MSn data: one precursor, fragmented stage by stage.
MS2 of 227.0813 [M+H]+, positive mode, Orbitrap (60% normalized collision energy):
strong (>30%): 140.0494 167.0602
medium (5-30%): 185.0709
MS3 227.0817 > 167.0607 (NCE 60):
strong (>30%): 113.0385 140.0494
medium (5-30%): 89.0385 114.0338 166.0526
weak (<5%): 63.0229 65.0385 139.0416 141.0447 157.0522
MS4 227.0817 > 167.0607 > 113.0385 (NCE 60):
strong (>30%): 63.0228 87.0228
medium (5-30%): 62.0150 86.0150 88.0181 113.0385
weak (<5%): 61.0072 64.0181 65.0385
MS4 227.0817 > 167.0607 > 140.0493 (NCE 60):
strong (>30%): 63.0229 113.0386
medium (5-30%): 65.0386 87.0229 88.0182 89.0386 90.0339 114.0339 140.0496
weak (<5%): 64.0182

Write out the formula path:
C13H11N2O2+ -(C2H4O2)-> C11H7N2+ -(C2H2N2)-> C9H5+
C13H11N2O2+ -(C2H4O2)-> C11H7N2+ -(CHN)-> C10H6N+
Question: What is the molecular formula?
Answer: C13H10N2O2
Question: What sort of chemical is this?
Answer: Alkaloids and derivatives / Harmala alkaloids
Question: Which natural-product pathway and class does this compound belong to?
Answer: Alkaloids / Tryptophan alkaloids
Question: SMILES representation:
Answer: c1(C(=O)OC)nccc2c1[nH]c1ccccc12
Question: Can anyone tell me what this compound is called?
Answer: Methyl 9H-pyrido(3,4-b)indole-1-carboxylate
